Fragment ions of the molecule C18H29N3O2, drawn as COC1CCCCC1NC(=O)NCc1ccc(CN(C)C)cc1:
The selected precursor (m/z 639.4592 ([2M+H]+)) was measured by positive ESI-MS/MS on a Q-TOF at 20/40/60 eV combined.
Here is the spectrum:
peak 320.234 / 1000 C18H30N3O2+
peak 275.176 / 251 C16H23N2O2+
peak 243.150 / 52 C15H19N2O+
peak 191.119 / 168 C11H15N2O+
peak 146.060 / 24 C9H8NO+
peak 130.123 / 210 C7H16NO+
peak 120.081 / 38 C8H10N+
peak 98.097 / 92 C6H12N+
peak 81.070 / 23 C6H9+
CCS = 257.4
